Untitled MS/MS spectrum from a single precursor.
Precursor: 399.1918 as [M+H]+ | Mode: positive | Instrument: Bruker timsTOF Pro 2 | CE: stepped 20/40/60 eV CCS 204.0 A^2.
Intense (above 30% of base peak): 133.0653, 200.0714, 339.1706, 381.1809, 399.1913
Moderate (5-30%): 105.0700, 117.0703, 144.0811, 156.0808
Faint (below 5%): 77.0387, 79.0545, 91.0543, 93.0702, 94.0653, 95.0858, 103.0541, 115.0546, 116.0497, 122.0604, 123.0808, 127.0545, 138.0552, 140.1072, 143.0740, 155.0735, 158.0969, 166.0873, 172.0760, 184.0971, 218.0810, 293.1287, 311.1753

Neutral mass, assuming [M+H]+: 399.1918 - 1.0073 = 398.1845 Da.
Within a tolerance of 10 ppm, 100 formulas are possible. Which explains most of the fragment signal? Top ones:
C15H26N8O3S -0.8 ppm, 99%
C22H26N2O5 +0.9 ppm, 100%
C20H28F2N2O2S +1.4 ppm, 98%
C16H27N6O4P +3.5 ppm, 100%
Rather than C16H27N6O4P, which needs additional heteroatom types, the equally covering C22H26N2O5 is selected (+0.9 ppm, RDBE 11).
Given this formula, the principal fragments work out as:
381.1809 C22H25N2O4+, loss of water (H2O)
339.1706 C20H23N2O3+, loss of acetic acid (C2H4O2)
200.0714 C12H10NO2+, loss of C10H17NO3
156.0808 C11H10N+, loss of C11H17NO5
133.0653 C9H9O+, loss of C13H18N2O4
Correct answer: CCc1ccc(-c2cc(C(=O)N3CC4(CCOCC4)CC3CC(=O)O)no2)cc1 with formula C22H26N2O5
